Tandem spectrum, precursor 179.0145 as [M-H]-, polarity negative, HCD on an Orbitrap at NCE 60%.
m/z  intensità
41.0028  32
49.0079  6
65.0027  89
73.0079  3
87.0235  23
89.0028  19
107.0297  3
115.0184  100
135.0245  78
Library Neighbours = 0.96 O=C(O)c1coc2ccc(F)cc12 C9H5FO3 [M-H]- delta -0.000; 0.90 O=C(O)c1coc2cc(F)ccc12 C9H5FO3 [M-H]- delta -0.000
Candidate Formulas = C6H10Cl2N2 (-1.8 ppm), C9H5FO3 (-2.8 ppm), C12H4O2 (+3.6 ppm); 6 CHNOPSFCl formulas within 5 ppm
Formula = C9H5FO3
Fragments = 135.0245 C8H4FO-, 115.0184 C8H3O-, 107.0297 C7H4F-, 87.0235 C7H3-
Groups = carboxylic acid; benzene ring; furan; aryl fluoride
Smiles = O=C(O)c1cc2cccc(F)c2o1
Name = 7-Fluorobenzofuran-2-carboxylic acid
